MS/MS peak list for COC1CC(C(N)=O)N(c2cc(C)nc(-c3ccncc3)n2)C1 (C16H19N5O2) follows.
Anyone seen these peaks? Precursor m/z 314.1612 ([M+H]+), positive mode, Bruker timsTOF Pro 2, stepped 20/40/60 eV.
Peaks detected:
strong (>30%): 211.0981 [C12H11N4+] 314.1618 [C16H20N5O2+]
medium (5-30%): 105.0451 [C6H5N2+] 170.0717 [C10H8N3+] 199.0987 [C11H11N4+] 212.1047 237.1139 [C14H13N4+] 239.1294 [C14H15N4+]
CCS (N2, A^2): 177.1
